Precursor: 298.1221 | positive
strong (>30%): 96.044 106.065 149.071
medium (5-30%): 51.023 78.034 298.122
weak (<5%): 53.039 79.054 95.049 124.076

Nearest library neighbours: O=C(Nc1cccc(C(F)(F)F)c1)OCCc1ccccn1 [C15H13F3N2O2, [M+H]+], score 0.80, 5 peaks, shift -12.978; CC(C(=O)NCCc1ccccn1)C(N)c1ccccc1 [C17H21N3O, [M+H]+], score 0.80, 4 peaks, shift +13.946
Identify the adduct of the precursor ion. [M+H]+
What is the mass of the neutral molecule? 297.1147
What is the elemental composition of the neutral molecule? C13H19N3O3S
Which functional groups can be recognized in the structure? sulfone, urea, pyridine
Structural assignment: O=S1(=O)CCCN(C(=O)NC(C)c2ccccn2)CC1
Which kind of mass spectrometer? Orbitrap ID-X, MSn scans merged into one pseudo-MS2
Collision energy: stepped or merged NCE 20/30/40/60
